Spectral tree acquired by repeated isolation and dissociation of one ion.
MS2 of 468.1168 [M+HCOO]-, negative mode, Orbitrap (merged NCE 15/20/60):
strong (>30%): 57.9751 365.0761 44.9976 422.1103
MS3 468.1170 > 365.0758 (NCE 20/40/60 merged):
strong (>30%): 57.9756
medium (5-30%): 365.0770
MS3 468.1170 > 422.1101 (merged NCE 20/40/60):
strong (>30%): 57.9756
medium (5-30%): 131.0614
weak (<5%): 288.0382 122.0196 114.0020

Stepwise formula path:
C22H22N5O3S2- -(CH2O2)-> C21H20N5OS2-
1. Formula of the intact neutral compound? C21H21N5OS2
2. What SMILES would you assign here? CC(=O)CSc1nnc(-c2sc3nc(C)cc(C)c3c2N)n1Cc1ccccc1
